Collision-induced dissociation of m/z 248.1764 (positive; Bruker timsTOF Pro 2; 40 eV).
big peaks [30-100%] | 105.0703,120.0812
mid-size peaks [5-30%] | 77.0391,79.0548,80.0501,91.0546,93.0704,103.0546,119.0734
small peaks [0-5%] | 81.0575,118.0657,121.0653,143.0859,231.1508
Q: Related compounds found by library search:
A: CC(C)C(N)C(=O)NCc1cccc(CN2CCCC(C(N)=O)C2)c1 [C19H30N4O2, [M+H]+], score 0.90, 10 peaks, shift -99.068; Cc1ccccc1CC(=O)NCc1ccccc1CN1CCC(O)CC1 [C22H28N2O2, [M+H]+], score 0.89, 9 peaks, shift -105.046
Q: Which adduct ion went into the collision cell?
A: [M+H]+
Q: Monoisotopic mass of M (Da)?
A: 247.1685
Q: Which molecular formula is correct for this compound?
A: C14H21N3O
Q: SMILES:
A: NCc1cccc(CN2CCCC(C(N)=O)C2)c1
Q: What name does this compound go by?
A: 1-{[3-(aminomethyl)phenyl]methyl}piperidine-3-carboxamide
